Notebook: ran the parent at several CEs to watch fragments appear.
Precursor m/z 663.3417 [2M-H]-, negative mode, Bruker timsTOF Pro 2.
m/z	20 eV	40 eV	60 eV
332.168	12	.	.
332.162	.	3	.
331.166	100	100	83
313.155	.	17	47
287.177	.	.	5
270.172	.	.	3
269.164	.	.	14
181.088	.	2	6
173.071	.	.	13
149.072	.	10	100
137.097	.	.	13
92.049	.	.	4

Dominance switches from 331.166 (C18H23N2O4-) to 149.072 (C8H9N2O-) across the collision energy range.
1. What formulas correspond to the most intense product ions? 331.166 C18H23N2O4-, 313.155 C18H21N2O3-, 173.071 C10H9N2O-, 149.072 C8H9N2O-, 137.097 C9H13O-
2. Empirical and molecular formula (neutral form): C18H24N2O4
3. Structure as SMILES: CNC(=O)c1ccccc1NC(=O)CC1(CC(=O)O)CCCCC1
